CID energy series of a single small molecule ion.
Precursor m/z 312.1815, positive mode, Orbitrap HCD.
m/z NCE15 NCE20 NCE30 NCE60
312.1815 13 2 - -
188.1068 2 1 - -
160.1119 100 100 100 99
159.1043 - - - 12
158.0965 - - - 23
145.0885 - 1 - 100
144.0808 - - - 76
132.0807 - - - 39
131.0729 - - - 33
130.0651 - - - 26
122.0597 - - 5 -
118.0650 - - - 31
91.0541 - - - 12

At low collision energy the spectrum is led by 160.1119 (C11H14N+); at high energy, 145.0885 (C10H11N+) takes over.
ADDUCT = [M+H]+
FORMULA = C17H21N5O
SMILES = CN(C)c1ccc(C2(C(=O)N3CC(n4cncn4)C3)CC2)cc1
